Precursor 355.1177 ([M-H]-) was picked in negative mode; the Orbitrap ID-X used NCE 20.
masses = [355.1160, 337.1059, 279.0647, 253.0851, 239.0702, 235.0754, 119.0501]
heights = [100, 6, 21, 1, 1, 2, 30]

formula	C20H20O6
smiles	CC(C)(O)C1Oc2cc3c(cc2C1O)C(=O)CC(c1ccc(O)cc1)O3
